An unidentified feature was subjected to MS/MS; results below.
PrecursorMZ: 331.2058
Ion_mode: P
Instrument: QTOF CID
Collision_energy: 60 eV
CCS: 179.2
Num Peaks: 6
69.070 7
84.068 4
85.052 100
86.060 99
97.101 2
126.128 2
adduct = [M+H]+
formula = C16H30N2O3S
smiles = C1CCCCC(NCCNC(=O)CS(=O)(=O)C2CCCC2)C1
